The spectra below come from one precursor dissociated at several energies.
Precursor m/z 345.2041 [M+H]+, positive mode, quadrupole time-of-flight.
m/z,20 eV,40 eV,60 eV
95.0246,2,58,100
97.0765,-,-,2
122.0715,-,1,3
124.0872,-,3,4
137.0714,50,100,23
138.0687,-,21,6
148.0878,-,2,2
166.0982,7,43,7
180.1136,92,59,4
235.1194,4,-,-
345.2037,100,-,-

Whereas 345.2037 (C17H25N6O2+) is the most intense fragment under gentle conditions, 95.0246 (C4H3N2O+) prevails under harsh ones.
{"fragments": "180.1136 C9H14N3O+; 166.0982 C8H12N3O+; 137.0714 C7H9N2O+; 95.0246 C4H3N2O+", "formula": "C17H24N6O2", "smiles": "CCCn1cc(C(=O)N2CCOC(c3ccnc(N(C)C)n3)C2)cn1", "name": "N,N-dimethyl-4-[4-(1-propyl-1H-pyrazole-4-carbonyl)morpholin-2-yl]pyrimidin-2-amine"}
